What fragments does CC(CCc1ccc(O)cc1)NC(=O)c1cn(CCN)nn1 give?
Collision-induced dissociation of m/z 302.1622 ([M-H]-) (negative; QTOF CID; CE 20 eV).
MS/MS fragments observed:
81.0463 | 2 C4H5N2- / 83.0619 | 8 / 119.0505 | 12 C8H7O- / 164.1079 | 61 C10H14NO- / 190.0874 | 100 C11H12NO2- / 274.1522 | 3 / 302.1629 | 32 C15H20N5O2-
